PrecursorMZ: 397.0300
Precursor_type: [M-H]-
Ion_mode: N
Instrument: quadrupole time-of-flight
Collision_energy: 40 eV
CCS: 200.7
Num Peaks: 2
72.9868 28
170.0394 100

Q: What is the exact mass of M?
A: 398.0371
Q: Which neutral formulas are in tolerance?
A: C16H16Cl2N4O2S (+0.4 ppm), C11H19Cl2F2N2O5P (-1.0 ppm), C11H21ClFO8PS (+1.4 ppm), C16H18ClF3O2S2 (-4.0 ppm), C12H9ClF2N10S (-4.1 ppm); 251 CHNOPSFCl formulas within 10 ppm
Q: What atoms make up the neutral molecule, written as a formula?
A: C16H16Cl2N4O2S
Q: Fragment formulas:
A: 170.0394 C6H8N3OS-
Q: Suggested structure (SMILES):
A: O=C(Nc1nnc(C2CCCO2)s1)NC1CC1c1c(Cl)cccc1Cl
